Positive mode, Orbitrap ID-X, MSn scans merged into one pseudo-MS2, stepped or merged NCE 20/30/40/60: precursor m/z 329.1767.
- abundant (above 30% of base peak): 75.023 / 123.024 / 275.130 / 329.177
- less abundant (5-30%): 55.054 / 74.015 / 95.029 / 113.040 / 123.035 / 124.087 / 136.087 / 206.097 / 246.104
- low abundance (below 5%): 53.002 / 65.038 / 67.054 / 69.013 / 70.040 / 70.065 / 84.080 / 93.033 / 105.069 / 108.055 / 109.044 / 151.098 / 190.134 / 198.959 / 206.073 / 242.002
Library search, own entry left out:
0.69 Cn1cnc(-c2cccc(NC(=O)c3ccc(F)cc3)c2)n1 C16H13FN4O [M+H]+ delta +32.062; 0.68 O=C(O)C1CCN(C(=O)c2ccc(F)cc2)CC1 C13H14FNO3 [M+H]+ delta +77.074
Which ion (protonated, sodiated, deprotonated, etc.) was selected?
[M+H]+
Formulas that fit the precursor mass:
C18H21FN4O (-1.6 ppm), C15H27F3O2S (+3.2 ppm), C17H28O4S (-4.3 ppm); 19 CHNOPSFCl formulas within 5 ppm
Which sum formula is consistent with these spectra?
C18H21FN4O
Which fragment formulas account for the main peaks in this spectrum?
275.130 C14H16FN4O+, 136.087 C7H10N3+, 123.024 C7H4FO+, 75.023 C6H3+, 55.054 C4H7+
RDBE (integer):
10
2D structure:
O=C(c1ccccc1F)N1CCCCC1c1nncn1CC1CC1
Compound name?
2-[4-(CYCLOPROPYLMETHYL)-4H-1,2,4-TRIAZOL-3-YL]-1-(2-FLUOROBENZOYL)PIPERIDINE
